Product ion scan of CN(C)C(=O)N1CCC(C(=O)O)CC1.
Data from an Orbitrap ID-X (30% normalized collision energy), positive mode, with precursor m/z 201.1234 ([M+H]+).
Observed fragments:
peak_mz = np.array([72.044,112.076,156.065,84.081,128.070,110.060,67.054,46.065])
h = np.array([100,14,13,13,10,8,4,2])
ann = ["C3H6NO+","C6H10NO+","C7H10NO3+","C5H10N+","C6H10NO2+","C6H8NO+","C5H7+","C2H8N+"]
